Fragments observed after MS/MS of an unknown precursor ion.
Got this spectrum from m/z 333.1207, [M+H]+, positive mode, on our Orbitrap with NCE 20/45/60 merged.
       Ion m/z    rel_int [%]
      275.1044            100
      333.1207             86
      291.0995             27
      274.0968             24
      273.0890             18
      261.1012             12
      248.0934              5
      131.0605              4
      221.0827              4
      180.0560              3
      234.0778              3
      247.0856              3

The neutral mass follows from [M+H]+ as 333.1207 - 1.0073 = 332.1134 Da.
36 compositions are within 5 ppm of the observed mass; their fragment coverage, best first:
C16H12N8O 0.0 ppm, 100%
C8H13F5N8O +0.5 ppm, 98%
C12H17FN4O6 +0.6 ppm, 98%
Candidate C16H12N8O preferred (0.0 ppm, RDBE 15); candidates such as C8H13F5N8O achieve the same coverage only with more heteroatom kinds.
Subformula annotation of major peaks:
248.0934 C14H10N5+, loss of C2H3N3O
234.0778 C13H8N5+, loss of C3H5N3O
131.0605 C8H7N2+, loss of C8H6N6O
Suggested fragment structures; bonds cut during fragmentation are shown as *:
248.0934 *c1nc2cnccc2n1-c1ccc2nc(C)[nH]c2c1
234.0778 *c1nc2ccc(-n3c(*)nc4cnccc43)cc2[nH]1
131.0605 *c1ccc2nc(C)[nH]c2c1
In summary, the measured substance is Cc1nc2ccc(-n3c(-c4nonc4N)nc4cnccc43)cc2[nH]1, of composition C16H12N8O.
